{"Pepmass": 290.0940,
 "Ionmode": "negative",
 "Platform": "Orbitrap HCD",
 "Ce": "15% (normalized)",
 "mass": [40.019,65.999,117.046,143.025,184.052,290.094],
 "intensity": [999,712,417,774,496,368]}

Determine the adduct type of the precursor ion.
[M-H]-
What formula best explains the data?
C17H13N3O2
Proposed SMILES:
N#Cc1cccc(NC(=O)C2=NOC(c3ccccc3)C2)c1
